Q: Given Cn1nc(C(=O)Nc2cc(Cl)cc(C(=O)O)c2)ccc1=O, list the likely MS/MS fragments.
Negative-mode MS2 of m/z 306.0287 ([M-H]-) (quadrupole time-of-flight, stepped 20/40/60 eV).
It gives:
89.027,12 C6H3N- | 109.041,10 C5H5N2O- | 151.991,8 C7H3ClNO- | 195.981,10 C8H3ClNO3- | 226.063,100 C12H8N3O2- | 234.020,12 | 262.040,11 C12H9ClN3O2- | 306.030,65 C13H9ClN3O4-
CCS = 178.0
